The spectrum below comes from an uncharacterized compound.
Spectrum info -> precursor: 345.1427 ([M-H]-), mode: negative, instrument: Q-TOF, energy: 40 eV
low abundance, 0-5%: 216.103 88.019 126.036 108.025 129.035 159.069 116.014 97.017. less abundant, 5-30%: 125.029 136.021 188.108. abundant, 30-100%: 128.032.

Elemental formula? C19H20F2N2O2
Structure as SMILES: c1(C(CC)NC(=O)CCC(=O)Nc2c(F)cccc2F)ccccc1
